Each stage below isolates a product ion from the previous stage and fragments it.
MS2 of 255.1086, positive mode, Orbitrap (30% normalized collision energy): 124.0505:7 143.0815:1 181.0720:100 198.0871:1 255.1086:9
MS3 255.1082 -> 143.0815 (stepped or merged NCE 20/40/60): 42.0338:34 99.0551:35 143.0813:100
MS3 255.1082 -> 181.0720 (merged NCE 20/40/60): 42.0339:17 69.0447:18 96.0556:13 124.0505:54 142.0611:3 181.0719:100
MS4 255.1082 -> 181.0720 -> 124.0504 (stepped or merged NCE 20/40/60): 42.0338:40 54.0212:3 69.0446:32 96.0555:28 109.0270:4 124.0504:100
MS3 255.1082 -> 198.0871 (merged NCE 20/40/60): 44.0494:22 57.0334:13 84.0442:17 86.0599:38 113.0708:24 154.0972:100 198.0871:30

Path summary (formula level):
C10H15N4O4+ -(C3H6O2)-> C7H9N4O2+ -(C2H3NO)-> C5H6N3O+
What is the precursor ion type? [M+H]+. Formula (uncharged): C10H14N4O4. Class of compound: Imidazopyrimidines / Purines and purine derivatives. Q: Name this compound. dyphylline. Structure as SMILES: Cn1c(=O)c2c(ncn2CC(O)CO)n(C)c1=O.
